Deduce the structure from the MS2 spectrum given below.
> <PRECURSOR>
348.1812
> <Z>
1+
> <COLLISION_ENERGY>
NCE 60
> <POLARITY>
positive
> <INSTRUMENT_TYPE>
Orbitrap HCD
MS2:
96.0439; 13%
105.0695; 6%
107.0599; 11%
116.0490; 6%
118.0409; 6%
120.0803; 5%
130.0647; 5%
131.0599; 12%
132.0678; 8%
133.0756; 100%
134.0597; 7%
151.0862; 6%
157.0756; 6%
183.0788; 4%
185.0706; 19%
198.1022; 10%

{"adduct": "[M+H]+", "formula": "C20H21N5O", "smiles": "c1ccc(N2CC(N(C)C(=O)c3ccc(Cn4ccnc4)cc3)C2)nc1"}
